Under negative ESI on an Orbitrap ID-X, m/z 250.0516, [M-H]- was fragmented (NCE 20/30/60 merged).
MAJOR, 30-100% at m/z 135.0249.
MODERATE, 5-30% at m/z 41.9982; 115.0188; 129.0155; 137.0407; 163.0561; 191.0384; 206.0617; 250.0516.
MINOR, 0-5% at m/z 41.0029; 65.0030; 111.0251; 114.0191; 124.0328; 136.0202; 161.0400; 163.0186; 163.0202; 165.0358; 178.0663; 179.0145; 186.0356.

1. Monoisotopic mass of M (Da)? 251.0594
2. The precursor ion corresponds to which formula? C12H9FNO4-
3. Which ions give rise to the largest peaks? 206.0617 C11H9FNO2-; 135.0249 C8H4FO-; 115.0188 C8H3O-
4. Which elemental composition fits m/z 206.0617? C11H9FNO2-
5. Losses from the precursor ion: CO2 (carbon dioxide) to 206.0617
6. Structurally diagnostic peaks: 41.9982 = cyanate
7. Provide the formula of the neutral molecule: C12H10FNO4
8. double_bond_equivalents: 8
9. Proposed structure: CC(NC(=O)c1cc2cc(F)ccc2o1)C(=O)O
